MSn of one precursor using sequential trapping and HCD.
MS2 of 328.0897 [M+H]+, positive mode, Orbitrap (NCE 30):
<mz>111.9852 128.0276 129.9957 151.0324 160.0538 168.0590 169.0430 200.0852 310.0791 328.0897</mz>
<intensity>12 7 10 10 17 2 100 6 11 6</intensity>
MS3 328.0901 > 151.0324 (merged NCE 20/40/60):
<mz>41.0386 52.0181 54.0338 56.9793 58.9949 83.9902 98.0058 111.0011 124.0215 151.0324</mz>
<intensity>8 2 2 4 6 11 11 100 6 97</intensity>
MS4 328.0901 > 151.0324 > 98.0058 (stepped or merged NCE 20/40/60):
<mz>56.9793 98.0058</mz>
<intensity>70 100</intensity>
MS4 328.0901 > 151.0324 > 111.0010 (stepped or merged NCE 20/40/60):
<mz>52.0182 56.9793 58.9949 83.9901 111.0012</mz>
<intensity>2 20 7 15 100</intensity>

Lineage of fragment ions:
C12H18N5O2S2+ -(C5H11N3O2S)-> C7H7N2S+ -(C3H3N)-> C4H4NS+
C12H18N5O2S2+ -(C5H11N3O2S)-> C7H7N2S+ -(C3H4)-> C4H3N2S+
Q: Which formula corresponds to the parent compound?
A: C12H17N5O2S2
Q: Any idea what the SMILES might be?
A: COCCc1nsc(NC(C)CNC(=O)c2ccsn2)n1
